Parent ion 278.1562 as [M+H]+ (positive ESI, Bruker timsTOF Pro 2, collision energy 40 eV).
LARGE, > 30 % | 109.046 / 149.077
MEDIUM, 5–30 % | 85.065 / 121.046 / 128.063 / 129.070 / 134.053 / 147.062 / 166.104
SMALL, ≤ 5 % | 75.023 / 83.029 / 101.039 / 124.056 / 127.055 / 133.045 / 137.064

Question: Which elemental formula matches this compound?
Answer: C16H20FNO2
Question: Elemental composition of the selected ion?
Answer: C16H21FNO2+
Question: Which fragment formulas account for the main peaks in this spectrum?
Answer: 166.104 C10H13FN+; 149.077 C10H10F+; 147.062 C10H8F+; 134.053 C9H7F+; 129.070 C10H9+; 121.046 C8H6F+; 109.046 C7H6F+; 85.065 C5H9O+
Question: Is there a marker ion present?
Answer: 109.046 = fluorobenzyl
Question: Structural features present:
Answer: amide; benzene ring; aryl fluoride
Question: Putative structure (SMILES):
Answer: O=C(NCC1(c2cccc(F)c2)CC1)C1CCOCC1
